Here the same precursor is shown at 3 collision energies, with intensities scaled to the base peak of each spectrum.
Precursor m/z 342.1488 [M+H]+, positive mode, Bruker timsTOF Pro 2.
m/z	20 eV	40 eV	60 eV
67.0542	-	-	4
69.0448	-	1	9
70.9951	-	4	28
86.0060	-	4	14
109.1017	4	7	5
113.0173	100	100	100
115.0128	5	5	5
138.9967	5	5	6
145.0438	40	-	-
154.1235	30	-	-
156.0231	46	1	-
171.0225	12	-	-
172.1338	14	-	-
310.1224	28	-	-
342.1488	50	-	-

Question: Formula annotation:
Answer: C15H23N3O4S
Question: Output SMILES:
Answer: COCc1csc(NC(=O)NC(C)C2CC(C(=O)O)C2(C)C)n1
